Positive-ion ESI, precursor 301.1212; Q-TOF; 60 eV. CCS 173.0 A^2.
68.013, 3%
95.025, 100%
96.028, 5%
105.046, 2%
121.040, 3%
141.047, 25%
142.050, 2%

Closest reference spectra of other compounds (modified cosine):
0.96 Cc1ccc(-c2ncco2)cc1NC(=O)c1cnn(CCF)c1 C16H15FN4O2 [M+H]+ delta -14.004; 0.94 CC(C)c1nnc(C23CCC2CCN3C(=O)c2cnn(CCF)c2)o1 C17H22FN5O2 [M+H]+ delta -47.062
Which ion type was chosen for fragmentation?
[M+H]+
What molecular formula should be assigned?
C14H13FN6O
MS2 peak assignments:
141.047 C6H6FN2O+; 121.040 C6H5N2O+; 95.025 C4H3N2O+
Enter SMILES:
c1cc(NC(=O)c2cnn(CCF)c2)ccc1-n1nccn1
Substance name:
1-(2-fluoroethyl)-N-[4-(2H-1,2,3-triazol-2-yl)phenyl]-1H-pyrazole-4-carboxamide
